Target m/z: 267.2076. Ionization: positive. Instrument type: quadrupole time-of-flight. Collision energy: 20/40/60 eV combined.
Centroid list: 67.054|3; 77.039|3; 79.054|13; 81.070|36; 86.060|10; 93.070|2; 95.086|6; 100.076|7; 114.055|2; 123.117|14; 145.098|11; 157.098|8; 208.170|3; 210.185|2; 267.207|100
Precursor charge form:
[M+H]+
Enter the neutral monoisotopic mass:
266.1994
Note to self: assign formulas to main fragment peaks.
157.098 C7H13N2O2+, 145.098 C6H13N2O2+, 123.117 C9H15+, 100.076 C5H10NO+, 95.086 C7H11+, 86.060 C4H8NO+, 81.070 C6H9+, 79.054 C6H7+
Single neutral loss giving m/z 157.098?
C8H14
Substructure-indicative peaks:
100.076 = methylene-morpholinium
State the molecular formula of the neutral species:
C15H26N2O2
Contained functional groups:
amide; tertiary amine; morpholine
Structure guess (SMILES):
CNC(=O)C1CN(CC2C(C)=CCCC2C)CCO1
